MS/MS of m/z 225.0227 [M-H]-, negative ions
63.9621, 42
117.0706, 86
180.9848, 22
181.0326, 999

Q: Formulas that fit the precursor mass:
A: C10H10O4S (0.0 ppm), C8H12F2OS2 (+0.9 ppm), C8H4F2N4O2 (-1.1 ppm), C9H8FN2O2P (-3.4 ppm); 9 CHNOPSFCl formulas within 5 ppm
Q: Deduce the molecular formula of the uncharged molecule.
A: C10H10O4S
Q: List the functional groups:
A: carboxylic acid, sulfone, benzene ring
Q: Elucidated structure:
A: O=C(O)C1CCS(=O)(=O)c2ccccc21
Q: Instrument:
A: Orbitrap ID-X
Q: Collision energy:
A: NCE 20%
